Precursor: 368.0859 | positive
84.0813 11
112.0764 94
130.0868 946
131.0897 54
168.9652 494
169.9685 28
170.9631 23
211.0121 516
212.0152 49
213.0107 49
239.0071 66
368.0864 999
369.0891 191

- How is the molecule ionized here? [M+H]+
- Exact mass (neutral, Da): 367.0783
- State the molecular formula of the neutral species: C17H22BrNO3
- Which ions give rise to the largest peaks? 239.0071 C11H12BrO+; 211.0121 C10H12Br+; 168.9652 C7H6Br+; 130.0868 C6H12NO2+; 112.0764 C6H10NO+
- Which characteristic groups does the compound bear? carboxylic acid; amide; benzene ring; piperidine; aryl bromide
- What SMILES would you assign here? CCC(Cc1ccccc1Br)C(=O)N1CCC(C(=O)O)CC1
- Which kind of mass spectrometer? Bruker timsTOF Pro 2
- CE: 20 eV
- CCS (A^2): 171.9
